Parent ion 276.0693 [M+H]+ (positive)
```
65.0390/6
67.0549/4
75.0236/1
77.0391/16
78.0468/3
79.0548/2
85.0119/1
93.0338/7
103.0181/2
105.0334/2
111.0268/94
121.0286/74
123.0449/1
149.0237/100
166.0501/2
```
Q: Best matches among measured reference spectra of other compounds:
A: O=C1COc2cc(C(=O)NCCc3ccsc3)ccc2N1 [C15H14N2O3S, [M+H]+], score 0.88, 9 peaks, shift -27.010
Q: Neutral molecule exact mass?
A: 275.0616
Q: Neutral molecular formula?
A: C14H13NO3S
Q: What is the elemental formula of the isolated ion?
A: C14H14NO3S+
Q: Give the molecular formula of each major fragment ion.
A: 149.0237 C8H5O3+, 121.0286 C7H5O2+, 111.0268 C6H7S+
Q: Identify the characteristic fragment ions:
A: 105.0334 = benzoyl, 77.0391 = phenyl
Q: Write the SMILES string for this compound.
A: O=C(O)c1cccc(C(=O)NCCc2ccsc2)c1
Q: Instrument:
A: Bruker timsTOF Pro 2
Q: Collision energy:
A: 40 eV
